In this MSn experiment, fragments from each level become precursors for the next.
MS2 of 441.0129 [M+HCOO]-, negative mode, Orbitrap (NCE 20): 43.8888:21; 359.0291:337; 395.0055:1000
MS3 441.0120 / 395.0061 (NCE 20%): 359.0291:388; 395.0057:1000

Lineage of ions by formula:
C13H20Cl3O10-, minus CH2O2 gives C12H18Cl3O8-
From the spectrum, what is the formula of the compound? C12H19Cl3O8. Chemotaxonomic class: Organooxygen compounds / Carbohydrates and carbohydrate conjugates. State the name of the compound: Trichlorogalactosucrose. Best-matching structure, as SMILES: OCC1OC(OC2(CCl)OC(CCl)C(O)C2O)C(O)C(O)C1Cl.
